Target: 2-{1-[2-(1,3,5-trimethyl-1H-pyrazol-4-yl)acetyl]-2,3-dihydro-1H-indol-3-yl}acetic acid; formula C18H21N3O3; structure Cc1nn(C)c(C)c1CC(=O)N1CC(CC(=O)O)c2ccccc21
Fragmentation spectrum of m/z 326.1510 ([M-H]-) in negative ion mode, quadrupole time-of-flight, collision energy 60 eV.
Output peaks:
#1 116.050;165
#2 128.051;43
#3 130.066;999
#4 132.082;50
#5 134.049;42
#6 144.045;51
#7 146.060;30
CCS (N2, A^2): 176.2
